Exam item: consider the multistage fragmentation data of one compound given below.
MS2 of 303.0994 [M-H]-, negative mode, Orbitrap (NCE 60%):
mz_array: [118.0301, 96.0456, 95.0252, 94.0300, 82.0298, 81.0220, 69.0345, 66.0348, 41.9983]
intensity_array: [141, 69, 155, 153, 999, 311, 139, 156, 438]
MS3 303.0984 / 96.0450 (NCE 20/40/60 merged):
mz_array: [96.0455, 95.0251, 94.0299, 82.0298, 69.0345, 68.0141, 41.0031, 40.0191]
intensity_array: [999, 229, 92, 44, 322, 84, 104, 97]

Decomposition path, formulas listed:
C15H15N2O5-, minus C10H9NO4 gives C5H6NO-
- Molecular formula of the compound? C15H16N2O5
- Translate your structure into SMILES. Cc1cc(CC(=O)NC(C(=O)O)c2ccc(OC)cc2)no1
